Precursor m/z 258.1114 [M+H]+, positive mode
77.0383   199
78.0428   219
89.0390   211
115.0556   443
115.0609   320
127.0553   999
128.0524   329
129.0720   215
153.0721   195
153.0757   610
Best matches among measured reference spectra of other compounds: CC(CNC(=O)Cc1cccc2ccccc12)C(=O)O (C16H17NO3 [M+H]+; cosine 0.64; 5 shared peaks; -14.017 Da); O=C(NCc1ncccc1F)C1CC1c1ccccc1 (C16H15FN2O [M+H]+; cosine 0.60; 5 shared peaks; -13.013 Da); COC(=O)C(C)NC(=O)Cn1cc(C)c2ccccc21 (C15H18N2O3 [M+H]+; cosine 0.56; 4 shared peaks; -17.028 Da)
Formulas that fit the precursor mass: C15H15NO3 (-4.2 ppm), C7H17ClFN5O2 (-5.3 ppm), C13H14F3NO (+5.3 ppm); 23 CHNOPSFCl formulas within 10 ppm
Neutral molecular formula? C15H15NO3
What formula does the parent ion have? C15H16NO3+
Can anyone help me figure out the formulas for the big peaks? 129.0720 C10H9+, 127.0553 C10H7+, 77.0383 C6H5+
What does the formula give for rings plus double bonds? 9
Proposed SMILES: CC(C(=O)NCC(=O)O)c1ccc2ccccc2c1
MS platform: Bruker timsTOF Pro 2
CE: 60 eV
